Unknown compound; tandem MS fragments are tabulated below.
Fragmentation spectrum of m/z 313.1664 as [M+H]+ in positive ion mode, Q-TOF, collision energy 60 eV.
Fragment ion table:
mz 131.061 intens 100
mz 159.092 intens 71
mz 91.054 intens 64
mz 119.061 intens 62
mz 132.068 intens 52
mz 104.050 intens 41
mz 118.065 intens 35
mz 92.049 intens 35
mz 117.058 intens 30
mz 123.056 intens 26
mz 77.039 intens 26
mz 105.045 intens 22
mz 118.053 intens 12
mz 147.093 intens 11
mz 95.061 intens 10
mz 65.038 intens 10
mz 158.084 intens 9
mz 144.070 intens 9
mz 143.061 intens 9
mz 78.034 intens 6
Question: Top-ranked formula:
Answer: C17H20N4O2
Question: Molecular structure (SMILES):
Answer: CCn1c(CNc2ccc(OCCO)nc2)nc2ccccc21
